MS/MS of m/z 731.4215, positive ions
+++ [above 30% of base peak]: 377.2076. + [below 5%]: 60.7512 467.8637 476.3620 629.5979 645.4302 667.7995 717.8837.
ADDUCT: [2M+Na]+
NEUTRAL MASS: 354.2168
FORMULA: C19H26N6O
RDBE: 10
INSTRUMENT: Bruker timsTOF Pro 2
COLLISION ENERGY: 20 eV
CCS: 272.4
